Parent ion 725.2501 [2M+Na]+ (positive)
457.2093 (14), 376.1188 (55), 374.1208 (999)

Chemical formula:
C18H22FNO3S
Which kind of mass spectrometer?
Bruker timsTOF Pro 2
CE:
20/40/60 eV combined
Collision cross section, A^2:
262.0
